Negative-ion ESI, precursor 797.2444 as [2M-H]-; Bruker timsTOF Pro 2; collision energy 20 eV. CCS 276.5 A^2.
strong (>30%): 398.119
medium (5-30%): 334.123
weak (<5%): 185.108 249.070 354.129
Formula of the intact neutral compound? C17H22FN3O5S
Putative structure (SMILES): Cc1cc(C(=O)O)c(F)c(S(=O)(=O)N2CCC3C(C2)NC(=O)N3C(C)C)c1
